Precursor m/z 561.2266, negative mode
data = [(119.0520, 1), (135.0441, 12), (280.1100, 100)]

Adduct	[2M-H]-
Neutral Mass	281.1164
Formula	C16H15N3O2
Fragments	280.1100 C16H14N3O2-; 135.0441 C8H7O2-
Name	5-[2-(3-hydroxyphenyl)morpholin-4-yl]pyridine-2-carbonitrile
Smiles	N#Cc1ccc(N2CCOC(c3cccc(O)c3)C2)cn1
Instrument	Bruker timsTOF Pro 2
Collision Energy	40 eV
Ccs	225.0
